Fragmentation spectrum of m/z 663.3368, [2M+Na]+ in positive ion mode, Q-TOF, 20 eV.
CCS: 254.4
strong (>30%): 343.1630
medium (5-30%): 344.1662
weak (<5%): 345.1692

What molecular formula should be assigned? C17H24N2O4
